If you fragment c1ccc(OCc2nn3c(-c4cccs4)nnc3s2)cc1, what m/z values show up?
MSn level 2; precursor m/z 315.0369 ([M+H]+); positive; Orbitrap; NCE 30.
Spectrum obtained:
{"peaks": {"107.0489": [7, "C7H7O+"], "132.0443": 2, "183.9996": 4, "194.9918": 25, "222.0027": [100, "C8H6N4S2+"], "315.0366": [14, "C14H11N4OS2+"]}}
